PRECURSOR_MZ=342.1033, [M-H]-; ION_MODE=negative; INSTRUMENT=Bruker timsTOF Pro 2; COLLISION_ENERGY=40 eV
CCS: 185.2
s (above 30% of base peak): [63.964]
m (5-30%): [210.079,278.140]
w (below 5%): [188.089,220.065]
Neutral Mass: 343.1103
Precursor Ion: C16H16N5O2S-
Fragments: 278.140 C16H16N5-, 210.079 C11H8N5-, 63.964 O2S-
Neutral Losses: O2S (sulfur dioxide) to 278.140
Formula: C16H17N5O2S
Rdbe: 11
Groups: sulfone, benzene ring, pyrazole, pyrimidine
Smiles: O=S1(=O)CC(CCNc2ncnc3c2cnn3-c2ccccc2)C1
